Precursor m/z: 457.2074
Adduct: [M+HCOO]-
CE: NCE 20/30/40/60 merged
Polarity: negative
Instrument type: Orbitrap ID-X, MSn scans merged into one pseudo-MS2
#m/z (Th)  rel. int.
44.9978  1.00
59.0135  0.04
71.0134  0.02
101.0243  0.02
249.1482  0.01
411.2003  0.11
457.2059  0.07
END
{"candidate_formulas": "C21H32O8 (-1.3 ppm), C20H27F3N4O2 (+1.4 ppm), C18H32F3N2O3P (-2.6 ppm), C22H28N4O4 (-4.5 ppm); 49 CHNOPSFCl formulas within 5 ppm", "formula": "C21H32O8", "class": "Lipids and lipid-like molecules > Prenol lipids > Terpene lactones", "np_class": "Terpenoids > Sesquiterpenoids > Germacrane sesquiterpenoids", "smiles": "CC1=CCC(OC2OC(CO)C(O)C(O)C2O)C(C)=CC2OC(=O)C(C)C2CC1", "name": "sonchuside A", "main_family": "Asteraceae"}
